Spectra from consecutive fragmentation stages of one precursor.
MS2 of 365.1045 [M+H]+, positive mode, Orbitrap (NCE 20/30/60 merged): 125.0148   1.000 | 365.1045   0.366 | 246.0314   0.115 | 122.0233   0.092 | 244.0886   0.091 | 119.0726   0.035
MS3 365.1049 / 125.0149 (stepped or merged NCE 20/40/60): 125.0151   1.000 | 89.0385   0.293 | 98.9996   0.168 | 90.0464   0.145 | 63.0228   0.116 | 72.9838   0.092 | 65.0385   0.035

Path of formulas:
C21H18ClN2O2+, minus C14H12N2O2 gives C7H6Cl+
1. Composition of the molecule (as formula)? C21H17ClN2O2
2. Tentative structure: c1cccc(Cn2cc(C(=O)N3CCc4ccccc43)ccc2=O)c1Cl
